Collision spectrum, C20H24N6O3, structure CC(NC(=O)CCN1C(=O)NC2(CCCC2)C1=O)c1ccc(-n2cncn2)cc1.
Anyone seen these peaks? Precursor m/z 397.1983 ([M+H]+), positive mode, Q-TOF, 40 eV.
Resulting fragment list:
<5%	91.0542 [C7H7+] 139.0871 [C7H11N2O+] 157.0643 [C11H9O+] 167.0822 [C8H11N2O2+]
5-30%	118.0655 [C8H8N+] 145.0767 [C9H9N2+] 209.0923 [C10H13N2O3+]
>30%	172.0878 [C10H10N3+]
Collision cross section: 187.4
